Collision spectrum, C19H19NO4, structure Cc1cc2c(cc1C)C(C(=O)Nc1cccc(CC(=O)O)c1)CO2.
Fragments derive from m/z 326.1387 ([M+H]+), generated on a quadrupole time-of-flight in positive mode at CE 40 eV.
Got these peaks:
[262.123, 0.04] C18H16NO+; [252.138, 0.02] C17H18NO+; [234.128, 0.02] C17H16N+; [173.060, 0.10] C11H9O2+; [164.071, 0.03] C9H10NO2+; [147.081, 0.43] C10H11O+; [145.065, 0.05] C10H9O+; [134.061, 0.06] C8H8NO+; [120.081, 1.00] C8H10N+; [119.086, 0.46] C9H11+; [106.066, 0.07] C7H8N+; [91.055, 0.10] C7H7+
Ion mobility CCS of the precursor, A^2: 179.4
